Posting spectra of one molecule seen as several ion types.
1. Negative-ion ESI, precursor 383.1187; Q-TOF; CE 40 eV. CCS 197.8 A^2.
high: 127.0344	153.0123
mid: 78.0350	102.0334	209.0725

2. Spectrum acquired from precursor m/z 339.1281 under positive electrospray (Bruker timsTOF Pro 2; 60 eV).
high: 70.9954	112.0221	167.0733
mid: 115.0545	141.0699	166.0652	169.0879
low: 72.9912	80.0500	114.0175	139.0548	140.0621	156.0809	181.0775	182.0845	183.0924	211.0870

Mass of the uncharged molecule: 338.1205 from 383.1187 as [M+HCOO]-, 338.1208 from 339.1281 as [M+H]+.
Question: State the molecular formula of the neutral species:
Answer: C18H18N4OS
Question: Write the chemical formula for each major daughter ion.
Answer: from the [M+HCOO]- precursor, 209.0725 C13H9N2O-, 153.0123 C6H5N2OS-, 127.0344 C5H7N2S-, 102.0334 C7H4N-, 78.0350 C5H4N-
Question: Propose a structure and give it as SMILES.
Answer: Cc1nc(CNC(=O)NC(c2ccccc2)c2ccncc2)cs1
Question: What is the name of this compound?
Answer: 3-[(2-methyl-1,3-thiazol-4-yl)methyl]-1-[phenyl(pyridin-4-yl)methyl]urea
